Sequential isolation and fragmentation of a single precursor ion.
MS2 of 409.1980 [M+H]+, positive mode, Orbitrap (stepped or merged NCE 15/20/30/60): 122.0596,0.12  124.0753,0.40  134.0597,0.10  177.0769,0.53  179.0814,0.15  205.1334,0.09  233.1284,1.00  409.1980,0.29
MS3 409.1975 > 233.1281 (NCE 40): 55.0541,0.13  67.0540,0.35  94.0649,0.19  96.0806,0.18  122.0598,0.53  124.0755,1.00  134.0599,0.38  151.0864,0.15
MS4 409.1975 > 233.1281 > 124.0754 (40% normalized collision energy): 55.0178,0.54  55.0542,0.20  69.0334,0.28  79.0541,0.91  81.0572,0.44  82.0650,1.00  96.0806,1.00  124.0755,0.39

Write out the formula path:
C21H25N6O3+ -(C8H8N4O)-> C13H17N2O2+ -(C6H7NO)-> C7H10NO+
formula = C21H24N6O3
smiles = C1CN(C(=O)c2noc3c2CCCC3)CCC1Oc1ncc(-c2cnn(C)c2)cn1
